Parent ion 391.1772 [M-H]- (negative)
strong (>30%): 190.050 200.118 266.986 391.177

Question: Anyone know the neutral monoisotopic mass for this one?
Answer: 392.1848
Question: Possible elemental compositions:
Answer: C18H29FO8 (-0.4 ppm), C14H28N6O5S (+0.7 ppm), C22H24N4O3 (-0.9 ppm), C15H21FN10O2 (+3.0 ppm), C19H30F2O4S (+3.0 ppm); 44 CHNOPSFCl formulas within 5 ppm
Question: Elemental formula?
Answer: C22H24N4O3
Question: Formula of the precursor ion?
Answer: C22H23N4O3-
Question: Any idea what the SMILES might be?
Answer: COc1cccc(C(=O)NCC(=O)N2CCC(c3c[nH]c4ncccc34)CC2)c1
Question: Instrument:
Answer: Orbitrap ID-X
Question: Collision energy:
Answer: NCE 30%
